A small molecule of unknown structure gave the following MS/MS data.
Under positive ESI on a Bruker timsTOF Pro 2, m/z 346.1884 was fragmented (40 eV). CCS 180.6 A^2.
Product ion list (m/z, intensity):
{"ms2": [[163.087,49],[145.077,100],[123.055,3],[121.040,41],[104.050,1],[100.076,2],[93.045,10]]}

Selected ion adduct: [M+H]+. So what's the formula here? C17H23N5O3. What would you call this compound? 3-[(2R,4S)-4-methoxy-2-(3-methyl-1,2,4-oxadiazol-5-yl)pyrrolidine-1-carbonyl]-N-(propan-2-yl)pyridin-2-amine. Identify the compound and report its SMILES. c1(C(=O)N2CC(OC)CC2c2nc(C)no2)cccnc1NC(C)C.
